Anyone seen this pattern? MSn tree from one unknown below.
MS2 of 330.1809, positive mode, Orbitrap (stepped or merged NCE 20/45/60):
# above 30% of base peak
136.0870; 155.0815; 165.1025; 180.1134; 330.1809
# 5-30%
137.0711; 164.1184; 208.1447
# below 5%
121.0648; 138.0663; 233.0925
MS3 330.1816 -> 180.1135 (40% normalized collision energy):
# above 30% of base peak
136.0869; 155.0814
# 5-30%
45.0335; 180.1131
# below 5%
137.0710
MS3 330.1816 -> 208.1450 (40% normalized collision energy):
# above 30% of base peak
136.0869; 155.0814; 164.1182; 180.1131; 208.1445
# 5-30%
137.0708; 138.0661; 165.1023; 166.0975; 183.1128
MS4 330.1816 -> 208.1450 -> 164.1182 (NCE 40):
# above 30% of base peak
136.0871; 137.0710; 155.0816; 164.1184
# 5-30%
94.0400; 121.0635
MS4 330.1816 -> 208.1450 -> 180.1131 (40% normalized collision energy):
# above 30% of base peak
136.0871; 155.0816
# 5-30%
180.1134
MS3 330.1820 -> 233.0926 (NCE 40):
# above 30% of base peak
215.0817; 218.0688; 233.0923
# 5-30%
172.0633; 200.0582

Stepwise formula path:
C18H24N3O3+ -(C9H10O2)-> C9H14N3O+
C18H24N3O3+ -(C7H6O2)-> C11H18N3O+ -(C2H4O)-> C9H14N3+
C18H24N3O3+ -(C7H6O2)-> C11H18N3O+ -(C2H4)-> C9H14N3O+
{"adduct": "[M+H]+", "formula": "C18H23N3O3", "smiles": "CCn1nc(C(C)C)cc1C(=O)N1CCOc2cc(O)ccc2C1", "name": "4-[1-ethyl-3-(propan-2-yl)-1H-pyrazole-5-carbonyl]-2,3,4,5-tetrahydro-1,4-benzoxazepin-8-ol"}
